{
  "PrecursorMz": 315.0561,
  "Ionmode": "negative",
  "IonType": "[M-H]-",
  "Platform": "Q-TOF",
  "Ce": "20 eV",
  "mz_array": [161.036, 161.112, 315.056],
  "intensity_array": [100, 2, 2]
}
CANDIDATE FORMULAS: C14H12N4O3S (+1.2 ppm), C8H18Cl2N6OS (-1.9 ppm), C14H12F4N2S (-7.5 ppm), C10H14ClN6O2P (+9.3 ppm); 77 CHNOPSFCl formulas within 10 ppm
FORMULA: C14H12N4O3S
SMILES: CC(=O)Nc1nc(Cn2c(-c3ccccc3)noc2=O)cs1
